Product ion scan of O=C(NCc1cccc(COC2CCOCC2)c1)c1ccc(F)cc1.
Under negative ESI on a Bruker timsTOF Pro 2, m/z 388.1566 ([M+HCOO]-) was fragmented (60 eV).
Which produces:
| m/z | rel. int. | ion |
|---|---|---|
| 95.0298 | 100 | C6H4F- |
| 101.0601 | 36 | C5H9O2- |
| 144.0445 | 16 | C9H6NO- |
| 116.0503 | 9 | C8H6N- |
| 191.1078 | 6 | C12H15O2- |
| 107.0483 | 6 | C7H7O- |
| 144.0796 | 6 |  |
| 220.0776 | 6 |  |
Collision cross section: 190.1
